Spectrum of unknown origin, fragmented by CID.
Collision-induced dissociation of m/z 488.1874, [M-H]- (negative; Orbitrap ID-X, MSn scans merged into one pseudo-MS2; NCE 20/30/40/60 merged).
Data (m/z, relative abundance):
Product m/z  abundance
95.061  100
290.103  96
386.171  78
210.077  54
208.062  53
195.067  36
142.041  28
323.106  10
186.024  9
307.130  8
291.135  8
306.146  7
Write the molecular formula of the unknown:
C25H27N7O2S
Proposed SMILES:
CCC(Sc1nc2ccccc2c2nc(CCn3nc(C)cc3C)nn12)C(=O)NCc1ccco1
